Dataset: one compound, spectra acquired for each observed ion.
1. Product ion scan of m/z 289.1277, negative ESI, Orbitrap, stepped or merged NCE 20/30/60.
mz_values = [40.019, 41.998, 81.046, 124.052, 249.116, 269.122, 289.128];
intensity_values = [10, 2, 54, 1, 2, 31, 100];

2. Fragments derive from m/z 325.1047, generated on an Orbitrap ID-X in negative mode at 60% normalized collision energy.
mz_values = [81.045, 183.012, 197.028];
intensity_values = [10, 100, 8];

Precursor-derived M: 290.1350 from 289.1277 as [M-H]-, 290.1353 from 325.1047 as [M+Cl]-.
Q: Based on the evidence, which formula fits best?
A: C12H17F3N4O
Q: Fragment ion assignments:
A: from the [M-H]- precursor, 269.122 C12H15F2N4O-; 81.046 C4H5N2-; 40.019 C2H2N-
Q: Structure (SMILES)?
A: Cc1cc(C(=O)NCC2CCN(CC(F)(F)F)C2)n[nH]1
